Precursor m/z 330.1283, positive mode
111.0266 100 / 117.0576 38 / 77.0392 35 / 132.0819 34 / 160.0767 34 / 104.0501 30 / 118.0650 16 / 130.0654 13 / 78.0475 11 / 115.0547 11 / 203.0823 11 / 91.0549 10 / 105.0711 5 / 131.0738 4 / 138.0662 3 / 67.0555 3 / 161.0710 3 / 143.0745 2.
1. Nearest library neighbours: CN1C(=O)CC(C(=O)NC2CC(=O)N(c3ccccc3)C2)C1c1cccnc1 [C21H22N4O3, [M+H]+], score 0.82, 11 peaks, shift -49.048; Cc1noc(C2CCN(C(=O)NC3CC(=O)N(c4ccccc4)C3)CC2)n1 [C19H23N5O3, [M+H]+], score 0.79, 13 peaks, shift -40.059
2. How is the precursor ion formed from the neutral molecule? [M+H]+
3. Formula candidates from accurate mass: C17H19N3O2S (+3.7 ppm), C10H20FN3O8 (-7.4 ppm), C14H20F5NS (-8.0 ppm), C10H22ClFN5O2P (+8.1 ppm); 52 CHNOPSFCl formulas within 10 ppm
4. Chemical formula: C17H19N3O2S
5. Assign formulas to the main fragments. 117.0576 C8H7N+; 111.0266 C6H7S+; 77.0392 C6H5+
6. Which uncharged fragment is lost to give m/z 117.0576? C9H13N2O2S
7. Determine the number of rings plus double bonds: 10
8. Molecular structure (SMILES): Cc1ccc(CNC(=O)NC2CC(=O)N(c3ccccc3)C2)s1
9. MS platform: Bruker timsTOF Pro 2
10. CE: 60 eV
